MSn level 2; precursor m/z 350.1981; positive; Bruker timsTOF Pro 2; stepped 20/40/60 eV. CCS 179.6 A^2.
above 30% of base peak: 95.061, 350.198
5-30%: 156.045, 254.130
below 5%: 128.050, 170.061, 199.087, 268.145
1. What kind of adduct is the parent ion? [M+H]+
2. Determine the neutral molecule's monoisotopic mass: 349.1903
3. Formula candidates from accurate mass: C20H23N5O (+1.6 ppm), C15H23F4N5 (+5.3 ppm), C16H29ClFN3O2 (-6.9 ppm); 30 CHNOPSFCl formulas within 10 ppm
4. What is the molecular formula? C20H23N5O
5. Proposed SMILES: Cn1cc(CN2CCCN(C(=O)c3cccc4cccnc34)CC2)cn1
